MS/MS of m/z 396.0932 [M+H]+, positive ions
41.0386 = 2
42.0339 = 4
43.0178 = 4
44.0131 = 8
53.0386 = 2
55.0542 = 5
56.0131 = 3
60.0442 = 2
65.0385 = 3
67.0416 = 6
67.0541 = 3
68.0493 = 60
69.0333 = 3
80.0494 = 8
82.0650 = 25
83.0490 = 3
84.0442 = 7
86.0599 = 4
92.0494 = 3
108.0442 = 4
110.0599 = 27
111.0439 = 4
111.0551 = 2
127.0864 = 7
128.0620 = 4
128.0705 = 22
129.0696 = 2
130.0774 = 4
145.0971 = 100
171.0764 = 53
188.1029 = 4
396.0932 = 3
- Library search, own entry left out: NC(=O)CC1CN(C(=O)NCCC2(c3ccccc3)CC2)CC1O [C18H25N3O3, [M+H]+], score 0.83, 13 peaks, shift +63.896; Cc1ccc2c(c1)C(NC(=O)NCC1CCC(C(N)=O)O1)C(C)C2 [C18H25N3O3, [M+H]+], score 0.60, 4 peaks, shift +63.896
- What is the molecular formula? C17H22BrN3O3
- Parent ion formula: C17H23BrN3O3+
- Which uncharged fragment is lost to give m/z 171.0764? C10H12BrN
- Predicted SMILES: NC(=O)CC1CN(C(=O)NCC2(c3cccc(Br)c3)CC2)CC1O
- Instrument: Orbitrap ID-X, MSn scans merged into one pseudo-MS2
- Energy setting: stepped or merged NCE 20/30/40/60
